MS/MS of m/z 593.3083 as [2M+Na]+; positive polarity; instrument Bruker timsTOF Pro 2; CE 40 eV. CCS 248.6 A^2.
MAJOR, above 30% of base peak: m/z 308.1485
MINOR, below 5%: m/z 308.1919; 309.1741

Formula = C15H19N5O
